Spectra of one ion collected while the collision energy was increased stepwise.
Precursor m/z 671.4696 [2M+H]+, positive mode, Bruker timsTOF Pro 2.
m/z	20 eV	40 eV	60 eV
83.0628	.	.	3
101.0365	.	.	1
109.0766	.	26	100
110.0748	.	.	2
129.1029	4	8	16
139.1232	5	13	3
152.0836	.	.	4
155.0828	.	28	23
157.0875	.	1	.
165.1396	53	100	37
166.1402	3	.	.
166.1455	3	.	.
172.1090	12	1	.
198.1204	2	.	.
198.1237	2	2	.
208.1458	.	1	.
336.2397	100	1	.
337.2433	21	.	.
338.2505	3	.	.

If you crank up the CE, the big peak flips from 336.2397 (C17H30N5O2+) to 109.0766 (C6H9N2+).
{"formula": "C17H29N5O2", "smiles": "Cc1nn(C(C)(C)C)cc1C(C)NC(=O)NCC(=O)N1CCCC1"}
